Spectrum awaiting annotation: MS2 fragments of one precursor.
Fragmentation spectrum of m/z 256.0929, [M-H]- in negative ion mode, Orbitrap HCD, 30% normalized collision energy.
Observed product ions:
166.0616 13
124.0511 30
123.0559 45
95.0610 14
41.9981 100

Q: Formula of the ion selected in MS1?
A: C10H14N3O5-
Q: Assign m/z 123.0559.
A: C6H7N2O-
Q: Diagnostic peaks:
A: 41.9981 = cyanate
Q: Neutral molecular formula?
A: C10H15N3O5
Q: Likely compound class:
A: Nucleosides, nucleotides, and analogues / Pyrimidine nucleosides
Q: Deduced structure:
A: Cc1cn(C2OC(CO)C(O)C2O)c(=O)nc1N
Q: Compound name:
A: 5-Methylcytidine
